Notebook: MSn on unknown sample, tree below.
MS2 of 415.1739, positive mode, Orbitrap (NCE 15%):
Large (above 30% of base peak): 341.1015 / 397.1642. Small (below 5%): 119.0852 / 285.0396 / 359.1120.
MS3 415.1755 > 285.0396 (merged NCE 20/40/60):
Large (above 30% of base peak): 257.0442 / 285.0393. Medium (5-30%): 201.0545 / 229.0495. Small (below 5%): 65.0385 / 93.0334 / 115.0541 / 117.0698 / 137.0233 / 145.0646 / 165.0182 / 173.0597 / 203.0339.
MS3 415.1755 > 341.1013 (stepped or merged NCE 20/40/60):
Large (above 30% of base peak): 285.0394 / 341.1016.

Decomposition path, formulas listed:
C23H27O7+ -(C8H18O)-> C15H9O6+
C23H27O7+ -(C4H10O)-> C19H17O6+
State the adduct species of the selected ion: [M+H]+. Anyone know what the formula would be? C23H26O7. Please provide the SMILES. CC(C)=CCc1c(O)cc2oc3cc(O)c(O)c(CCC(C)(C)O)c3c(=O)c2c1O. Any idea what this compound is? Garcinone C. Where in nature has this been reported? Garcinia mangostana, Garcinia xipshuanbannaensis.
